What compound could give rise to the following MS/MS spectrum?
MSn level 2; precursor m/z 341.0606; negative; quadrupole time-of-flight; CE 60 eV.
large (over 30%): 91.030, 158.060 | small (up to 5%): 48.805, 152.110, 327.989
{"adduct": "[M-H]-", "formula": "C17H14N2O4S", "smiles": "n1cc(C)cc2cccc(S(=O)(=O)Nc3cccc(C(=O)O)c3)c12", "name": "3-(3-methylquinoline-8-sulfonamido)benzoic acid"}
